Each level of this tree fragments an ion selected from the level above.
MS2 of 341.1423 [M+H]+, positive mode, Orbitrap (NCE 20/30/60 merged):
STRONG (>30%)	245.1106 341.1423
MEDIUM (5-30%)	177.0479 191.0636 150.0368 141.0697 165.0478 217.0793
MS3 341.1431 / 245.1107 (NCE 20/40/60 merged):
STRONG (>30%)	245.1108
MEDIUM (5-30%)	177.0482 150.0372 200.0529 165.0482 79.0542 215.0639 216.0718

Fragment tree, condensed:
C18H21N4OS+, minus C4H4N2O gives C14H17N2S+
FORMULA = C18H20N4OS
SMILES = Cc1ccc2nc(N3CCC(COc4cnccn4)CC3)sc2c1
NAME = 6-methyl-2-{4-[(pyrazin-2-yloxy)methyl]piperidin-1-yl}-1,3-benzothiazole
